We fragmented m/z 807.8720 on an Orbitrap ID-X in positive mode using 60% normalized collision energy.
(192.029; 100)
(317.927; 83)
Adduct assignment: [M+H]+
Elemental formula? C18H24I3N3O9
Double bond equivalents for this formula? 7
What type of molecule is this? Benzoic acids and derivatives
Proper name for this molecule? ioversol
Proposed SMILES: O=C(NCC(O)CO)c1c(I)c(C(=O)NCC(O)CO)c(I)c(N(CCO)C(=O)CO)c1I
